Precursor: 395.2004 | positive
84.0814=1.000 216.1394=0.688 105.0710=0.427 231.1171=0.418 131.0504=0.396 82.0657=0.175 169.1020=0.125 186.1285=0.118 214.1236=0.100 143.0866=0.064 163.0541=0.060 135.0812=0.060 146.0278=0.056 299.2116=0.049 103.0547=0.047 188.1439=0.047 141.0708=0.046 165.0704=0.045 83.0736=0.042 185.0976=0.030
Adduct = [M+H]+
Candidate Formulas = C20H30N2O4S (+1.3 ppm), C13H27F5N6S (-1.7 ppm), C18H27FN6OS (-5.0 ppm), C22H28F2O4 (-6.2 ppm); 86 CHNOPSFCl formulas within 10 ppm
Formula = C20H30N2O4S
Fragments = 216.1394 C14H18NO+; 105.0710 C8H9+; 84.0814 C5H10N+
Diagnostic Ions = 84.0814 = tetrahydropyridinium (piperidine type)
Rdbe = 7
Smiles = COCc1cccc(CC(=O)N2CCCC(S(=O)(=O)NC3CCCC3)C2)c1
Name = N-cyclopentyl-1-{2-[3-(methoxymethyl)phenyl]acetyl}piperidine-3-sulfonamide
Instrument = Bruker timsTOF Pro 2
Collision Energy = 40 eV
Ccs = 196.4
